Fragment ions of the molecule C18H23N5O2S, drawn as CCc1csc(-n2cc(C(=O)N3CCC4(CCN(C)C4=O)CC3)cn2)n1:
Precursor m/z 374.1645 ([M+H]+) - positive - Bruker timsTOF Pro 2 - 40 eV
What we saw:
mz: 206.039,195.113,179.028,167.119,154.044,152.108,151.033
Rel. Int.: 93.9,3.7,100.0,3.5,5.6,3.0,3.2
assignment: C9H8N3OS+,C10H15N2O2+,-,C9H15N2O+,-,C9H14NO+,-
